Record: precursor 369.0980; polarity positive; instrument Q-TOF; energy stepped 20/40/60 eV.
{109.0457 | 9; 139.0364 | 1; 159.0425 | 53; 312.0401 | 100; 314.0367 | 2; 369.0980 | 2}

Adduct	[M+H]+
Formula	C18H16ClF3N2O
Fragments	312.0401 C15H10ClF3NO+, 159.0425 C8H6F3+
Smiles	O=C(NC1CC1)c1ccc(NCc2ccc(C(F)(F)F)cc2)cc1Cl
